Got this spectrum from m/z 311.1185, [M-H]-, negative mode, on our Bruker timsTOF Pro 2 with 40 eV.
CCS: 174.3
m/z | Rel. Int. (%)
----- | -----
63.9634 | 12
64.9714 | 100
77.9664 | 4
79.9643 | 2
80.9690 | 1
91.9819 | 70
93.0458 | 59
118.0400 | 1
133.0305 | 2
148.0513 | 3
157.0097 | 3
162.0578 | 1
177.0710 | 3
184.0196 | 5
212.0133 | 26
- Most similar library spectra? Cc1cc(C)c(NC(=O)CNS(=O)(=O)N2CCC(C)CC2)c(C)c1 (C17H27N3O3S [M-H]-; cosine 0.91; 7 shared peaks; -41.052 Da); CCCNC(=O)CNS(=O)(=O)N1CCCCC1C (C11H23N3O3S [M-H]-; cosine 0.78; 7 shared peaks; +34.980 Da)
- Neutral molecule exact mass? 312.1256
- Formula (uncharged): C13H20N4O3S
- Determine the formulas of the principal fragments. 212.0133 C7H6N3O3S-, 184.0196 C6H6N3O2S-, 148.0513 C7H6N3O-, 93.0458 C5H5N2-, 91.9819 CH2NO2S-, 77.9664 NO2S-, 64.9714 HO2S-, 63.9634 O2S-
- What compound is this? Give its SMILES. CC1CCCN(S(=O)(=O)NCC(=O)Nc2ccccn2)C1
